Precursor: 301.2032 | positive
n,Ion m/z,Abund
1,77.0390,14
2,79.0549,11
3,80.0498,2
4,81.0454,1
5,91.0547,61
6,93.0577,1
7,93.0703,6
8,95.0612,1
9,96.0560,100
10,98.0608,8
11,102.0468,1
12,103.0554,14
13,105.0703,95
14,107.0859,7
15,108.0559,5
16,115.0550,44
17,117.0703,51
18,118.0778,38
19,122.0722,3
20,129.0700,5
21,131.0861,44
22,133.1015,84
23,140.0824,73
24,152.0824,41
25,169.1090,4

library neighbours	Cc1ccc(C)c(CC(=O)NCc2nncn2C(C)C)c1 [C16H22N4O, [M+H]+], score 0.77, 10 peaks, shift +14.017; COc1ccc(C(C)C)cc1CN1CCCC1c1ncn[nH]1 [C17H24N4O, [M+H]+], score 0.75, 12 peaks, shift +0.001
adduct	[M+H]+
candidate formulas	C17H24N4O (+3.0 ppm), C11H26F2N4O3 (-4.6 ppm), C16H28O5 (+7.5 ppm); 11 CHNOPSFCl formulas within 10 ppm
formula	C17H24N4O
fragments	140.0824 C6H10N3O+; 133.1015 C10H13+; 131.0861 C10H11+; 117.0703 C9H9+; 115.0550 C9H7+; 105.0703 C8H9+; 96.0560 C4H6N3+; 91.0547 C7H7+
smiles	Cc1ccc(C(C)NCc2nnc3n2CCOCC3)cc1C
name	[1-(3,4-dimethylphenyl)ethyl]({5H,6H,8H,9H-[1,2,4]triazolo[4,3-d][1,4]oxazepin-3-yl}methyl)amine
instrument	Bruker timsTOF Pro 2
collision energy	60 eV
ccs	168.0
